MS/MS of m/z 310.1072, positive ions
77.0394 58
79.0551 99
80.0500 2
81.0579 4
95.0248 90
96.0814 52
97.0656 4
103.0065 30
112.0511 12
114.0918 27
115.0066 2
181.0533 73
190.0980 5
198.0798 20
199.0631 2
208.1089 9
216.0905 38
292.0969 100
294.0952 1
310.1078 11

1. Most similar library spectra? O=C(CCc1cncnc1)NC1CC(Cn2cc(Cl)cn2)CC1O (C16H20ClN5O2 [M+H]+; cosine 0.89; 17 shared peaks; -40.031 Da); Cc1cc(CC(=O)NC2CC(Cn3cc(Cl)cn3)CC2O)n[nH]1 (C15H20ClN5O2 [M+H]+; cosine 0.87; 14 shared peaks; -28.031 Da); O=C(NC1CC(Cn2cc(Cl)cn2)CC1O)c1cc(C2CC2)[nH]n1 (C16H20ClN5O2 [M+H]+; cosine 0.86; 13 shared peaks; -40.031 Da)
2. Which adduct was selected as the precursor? [M+H]+
3. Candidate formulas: C13H16ClN5O2 (+2.2 ppm), C19H11N5 (-4.9 ppm), C16H14F3NO2 (+7.3 ppm), C16H12FN5O (-8.6 ppm), C8H14ClF2N9 (-9.6 ppm); 47 CHNOPSFCl formulas within 10 ppm
4. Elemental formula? C13H16ClN5O2
5. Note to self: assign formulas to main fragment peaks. 292.0969 C13H15ClN5O+, 181.0533 C9H10ClN2+, 95.0248 C4H3N2O+, 79.0551 C6H7+, 77.0394 C6H5+
6. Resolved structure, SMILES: O=C(NC1CC(Cn2cc(Cl)cn2)CC1O)c1cn[nH]c1
7. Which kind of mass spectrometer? Bruker timsTOF Pro 2
8. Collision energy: 20/40/60 eV combined
9. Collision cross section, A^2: 172.2
